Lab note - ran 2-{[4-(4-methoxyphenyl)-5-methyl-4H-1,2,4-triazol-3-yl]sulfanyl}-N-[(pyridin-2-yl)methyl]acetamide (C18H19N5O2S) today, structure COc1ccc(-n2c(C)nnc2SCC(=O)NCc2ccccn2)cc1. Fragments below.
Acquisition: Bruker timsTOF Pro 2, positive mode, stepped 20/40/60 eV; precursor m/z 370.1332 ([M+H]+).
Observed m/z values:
(69.0448 8), (80.0496 2) = C5H6N+, (92.0497 6) = C6H6N+, (107.0609 21) = C6H7N2+, (109.0765 6) = C6H9N2+,
(148.0716 2), (149.0716 34) = C8H9N2O+, (150.0013 3), (165.0249 6) = C6H5N4S+, (190.0984 3) = C10H12N3O+,
(222.0704 3) = C10H12N3OS+, (234.0701 7) = C11H12N3OS+, (262.0653 100) = C12H12N3O2S+, (264.0624 6), (370.1339 26) = C18H20N5O2S+
CCS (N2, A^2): 186.8
